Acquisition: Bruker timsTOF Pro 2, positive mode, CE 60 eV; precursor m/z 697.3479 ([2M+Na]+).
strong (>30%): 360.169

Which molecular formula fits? C20H23N3O2
Assign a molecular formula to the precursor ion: C40H46N6NaO4+
